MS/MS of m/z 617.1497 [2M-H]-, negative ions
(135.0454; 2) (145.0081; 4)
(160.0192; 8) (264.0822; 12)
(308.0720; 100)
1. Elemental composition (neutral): C13H15N3O4S
2. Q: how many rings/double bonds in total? 8
3. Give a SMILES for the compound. Cn1nccc1S(=O)(=O)NCCc1cccc(C(=O)O)c1
4. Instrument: Bruker timsTOF Pro 2
5. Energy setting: 20/40/60 eV combined
6. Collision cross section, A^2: 230.7
